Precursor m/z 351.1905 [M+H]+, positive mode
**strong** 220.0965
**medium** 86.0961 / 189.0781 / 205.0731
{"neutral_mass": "350.1842", "formula": "C18H26N2O5", "fragments": "220.0965 C12H14NO3+; 205.0731 C11H11NO3+; 189.0781 C11H11NO2+; 86.0961 C5H12N+", "groups": "carboxylic acid, methoxy, urea, benzene ring", "smiles": "COc1cc2c(cc1OC)CN(C(=O)NC(CC(C)C)C(=O)O)CC2", "instrument": "Orbitrap ID-X", "collision_energy": "NCE 30%"}
